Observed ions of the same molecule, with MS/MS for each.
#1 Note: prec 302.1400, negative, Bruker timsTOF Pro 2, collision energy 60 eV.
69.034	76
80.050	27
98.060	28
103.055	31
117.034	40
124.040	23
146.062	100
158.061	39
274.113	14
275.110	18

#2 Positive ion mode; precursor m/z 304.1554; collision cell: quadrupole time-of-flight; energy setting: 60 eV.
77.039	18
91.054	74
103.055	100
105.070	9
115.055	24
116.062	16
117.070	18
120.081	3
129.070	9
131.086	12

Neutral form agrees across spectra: 303.1473 from 302.1400 as [M-H]-; 303.1481 from 304.1554 as [M+H]+.
formula	C17H21NO4
fragments	from the [M+H]+ precursor, 117.070 C9H9+, 115.055 C9H7+, 103.055 C8H7+, 91.054 C7H7+, 77.039 C6H5+
smiles	c1ccc(C2(C(=O)N3CCC(O)(C(=O)O)CC3)CCC2)cc1
